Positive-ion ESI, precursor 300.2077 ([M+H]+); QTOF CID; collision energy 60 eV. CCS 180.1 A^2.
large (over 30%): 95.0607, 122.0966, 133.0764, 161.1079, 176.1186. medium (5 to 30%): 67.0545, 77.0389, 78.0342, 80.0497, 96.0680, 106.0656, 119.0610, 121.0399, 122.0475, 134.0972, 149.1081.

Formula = C18H25N3O
Smiles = O=C(Nc1ccc(N2CCCCC2)cn1)C(C1CC1)C1CC1
